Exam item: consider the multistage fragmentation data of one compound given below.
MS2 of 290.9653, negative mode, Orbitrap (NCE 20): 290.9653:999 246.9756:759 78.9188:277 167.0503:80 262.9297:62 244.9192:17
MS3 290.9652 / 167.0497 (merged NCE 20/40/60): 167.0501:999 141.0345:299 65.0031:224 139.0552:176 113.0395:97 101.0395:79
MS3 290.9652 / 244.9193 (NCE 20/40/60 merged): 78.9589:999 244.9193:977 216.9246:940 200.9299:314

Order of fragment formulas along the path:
C13H8BrO3-, minus CHBrO2 gives C12H7O-
Adduct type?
[M-H]-
Elemental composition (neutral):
C13H9BrO3
Structural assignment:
O=C(O)c1cc(-c2ccccc2)cc(Br)c1O
Name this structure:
3-Bromo-5-phenylsalicylic acid
